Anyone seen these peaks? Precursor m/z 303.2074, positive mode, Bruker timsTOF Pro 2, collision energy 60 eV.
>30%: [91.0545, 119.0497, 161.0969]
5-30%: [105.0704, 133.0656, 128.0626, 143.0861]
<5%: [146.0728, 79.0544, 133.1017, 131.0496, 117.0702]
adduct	[M+H]+
neutral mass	302.1994
precursor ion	C18H27N2O2+
fragments	161.0969 C11H13O+; 133.0656 C9H9O+; 119.0497 C8H7O+; 105.0704 C8H9+; 91.0545 C7H7+
diagnostic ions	91.0545 = benzyl/tropylium
formula	C18H26N2O2
rdbe	7
groups	amide, tertiary amine, benzene ring, piperidine
smiles	CNC(=O)C1CCN(Cc2ccc3c(c2)CC(C)(C)O3)CC1
name	1-[(2,2-dimethyl-2,3-dihydro-1-benzofuran-5-yl)methyl]-N-methylpiperidine-4-carboxamide
